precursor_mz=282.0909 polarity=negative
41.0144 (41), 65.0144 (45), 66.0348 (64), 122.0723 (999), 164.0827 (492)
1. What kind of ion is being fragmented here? [M-H]-
2. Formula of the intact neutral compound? C12H17N3O3S
3. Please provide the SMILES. CC(=O)Nc1cc(C2CC2)nn1C1CCS(=O)(=O)C1
4. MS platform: Orbitrap ID-X, MSn scans merged into one pseudo-MS2
5. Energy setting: merged NCE 15/20/40/60
